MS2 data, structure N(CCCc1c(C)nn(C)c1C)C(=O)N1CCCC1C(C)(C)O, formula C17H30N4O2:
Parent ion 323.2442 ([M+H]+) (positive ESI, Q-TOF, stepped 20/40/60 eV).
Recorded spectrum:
323.2446 24 C17H31N4O2+
305.2351 100 C17H29N4O+
194.1296 21 C10H16N3O+
138.0925 17 C8H12NO+
130.1234 5 C7H16NO+
123.0927 10 C7H11N2+
112.1131 78 C7H14N+
110.0975 5 C7H12N+
97.0893 8 C6H11N+
96.0824 8 C6H10N+
95.0866 7 C7H11+
84.0821 7 C5H10N+
